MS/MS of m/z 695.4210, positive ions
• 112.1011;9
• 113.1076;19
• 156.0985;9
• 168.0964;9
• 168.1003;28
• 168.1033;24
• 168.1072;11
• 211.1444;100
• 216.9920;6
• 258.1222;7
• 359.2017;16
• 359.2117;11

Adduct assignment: [2M+Na]+. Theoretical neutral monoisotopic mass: 336.2161. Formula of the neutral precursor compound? C17H28N4O3. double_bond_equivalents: 6. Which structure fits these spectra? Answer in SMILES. CC(C)(C)c1nc(CN2CCCN(C(=O)C3CCCO3)CC2)no1. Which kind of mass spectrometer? Bruker timsTOF Pro 2. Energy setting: 60 eV. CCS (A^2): 259.5.
